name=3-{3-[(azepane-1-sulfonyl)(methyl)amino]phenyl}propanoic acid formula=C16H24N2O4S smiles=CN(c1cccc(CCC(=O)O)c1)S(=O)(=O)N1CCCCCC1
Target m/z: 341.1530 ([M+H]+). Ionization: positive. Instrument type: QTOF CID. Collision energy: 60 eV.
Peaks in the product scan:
+++ (> 30 %): 91.0547	108.0812	117.0577	118.0654	119.0730	132.0812	134.0967	160.0760. ++ (5–30 %): 90.0468	93.0589	109.0526	136.0758.
Collision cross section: 171.6
